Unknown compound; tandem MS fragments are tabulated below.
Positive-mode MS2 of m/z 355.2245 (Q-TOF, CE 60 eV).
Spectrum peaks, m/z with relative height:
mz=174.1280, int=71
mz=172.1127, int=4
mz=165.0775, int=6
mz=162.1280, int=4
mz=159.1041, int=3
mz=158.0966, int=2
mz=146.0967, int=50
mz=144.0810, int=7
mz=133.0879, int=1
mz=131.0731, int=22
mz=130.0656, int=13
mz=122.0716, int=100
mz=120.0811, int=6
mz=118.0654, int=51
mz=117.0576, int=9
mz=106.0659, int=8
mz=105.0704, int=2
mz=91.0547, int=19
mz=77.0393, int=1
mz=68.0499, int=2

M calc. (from [M+H]+): 355.2245 - 1.0073 = 354.2172 Da
At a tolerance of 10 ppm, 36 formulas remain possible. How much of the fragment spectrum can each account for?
C19H26N6O +1.2 ppm, 97%
C16H27FN6O2 -2.1 ppm, 97%
C17H31N4O2P -3.5 ppm, 100%
Candidate C19H26N6O preferred (+1.2 ppm, RDBE 10); candidates such as C17H31N4O2P achieve the same coverage only with more heteroatom kinds.
The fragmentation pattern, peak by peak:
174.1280 C12H16N+, loss of C7H11N5O
146.0967 C10H12N+, loss of C9H15N5O
131.0731 C9H9N+, loss of C10H18N5O
122.0716 C6H8N3+, loss of C13H19N3O
118.0654 C8H8N+, loss of C11H19N5O
Rough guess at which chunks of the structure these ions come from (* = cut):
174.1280 *Cc1ccccc1N1CCCCC1
122.0716 *C1CCCn2ncnc21
Which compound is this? 1-{[2-(piperidin-1-yl)phenyl]methyl}-3-{5H,6H,7H,8H-[1,2,4]triazolo[1,5-a]pyridin-8-yl}urea, C19H26N6O, SMILES O=C(NCc1ccccc1N1CCCCC1)NC1CCCn2ncnc21.
Note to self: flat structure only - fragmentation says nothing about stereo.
